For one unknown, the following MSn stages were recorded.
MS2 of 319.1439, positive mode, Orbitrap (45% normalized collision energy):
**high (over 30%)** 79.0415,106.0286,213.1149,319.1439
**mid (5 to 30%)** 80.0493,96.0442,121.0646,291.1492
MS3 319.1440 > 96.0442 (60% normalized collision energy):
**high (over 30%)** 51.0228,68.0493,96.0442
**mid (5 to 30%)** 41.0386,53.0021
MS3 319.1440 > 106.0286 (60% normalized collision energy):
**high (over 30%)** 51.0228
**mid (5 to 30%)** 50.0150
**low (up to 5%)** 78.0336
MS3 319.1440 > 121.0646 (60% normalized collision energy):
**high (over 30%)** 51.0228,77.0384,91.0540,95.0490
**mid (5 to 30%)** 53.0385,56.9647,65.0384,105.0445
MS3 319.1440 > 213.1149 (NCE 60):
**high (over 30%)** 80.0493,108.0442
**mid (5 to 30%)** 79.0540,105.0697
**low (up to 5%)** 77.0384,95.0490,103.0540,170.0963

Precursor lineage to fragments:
C20H19N2O2+ -(C14H15NO)-> C6H4NO+
C20H19N2O2+ -(C12H10N2O)-> C8H9O+
C20H19N2O2+ -(C6H4NO)-> C14H15NO+
1. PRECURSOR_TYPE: [M+H]+
2. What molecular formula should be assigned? C20H18N2O2
3. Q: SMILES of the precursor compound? Cc1ccc(Oc2ccc(NC(=O)c3ccncc3)cc2)cc1C
